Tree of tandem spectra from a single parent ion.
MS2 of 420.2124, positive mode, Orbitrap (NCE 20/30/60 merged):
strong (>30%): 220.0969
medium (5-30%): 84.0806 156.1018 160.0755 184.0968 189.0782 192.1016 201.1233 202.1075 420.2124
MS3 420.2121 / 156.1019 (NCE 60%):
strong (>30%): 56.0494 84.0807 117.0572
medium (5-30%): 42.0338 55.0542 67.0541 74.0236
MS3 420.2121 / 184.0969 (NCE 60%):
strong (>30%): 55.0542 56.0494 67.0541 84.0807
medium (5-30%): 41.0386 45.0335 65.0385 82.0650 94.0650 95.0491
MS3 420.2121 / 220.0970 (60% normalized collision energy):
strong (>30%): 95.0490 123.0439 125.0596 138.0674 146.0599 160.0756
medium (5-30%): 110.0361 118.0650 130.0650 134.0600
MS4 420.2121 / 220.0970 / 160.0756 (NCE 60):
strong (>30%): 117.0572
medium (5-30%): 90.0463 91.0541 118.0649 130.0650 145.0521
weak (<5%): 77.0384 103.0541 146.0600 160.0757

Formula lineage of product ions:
C21H30N3O6+, minus C13H16N2O4 gives C8H14NO2+
C21H30N3O6+, minus C12H16N2O3 gives C9H14NO3+
C21H30N3O6+, minus C9H16N2O3 gives C12H14NO3+, minus C2H4O2 gives C10H10NO+
- Note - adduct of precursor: [M+H]+
- Candidate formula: C21H29N3O6
- Output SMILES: c1(N2CC(NC(=O)N3CCC(C(=O)OCC)CC3)CC2=O)ccc(OC)c(OC)c1
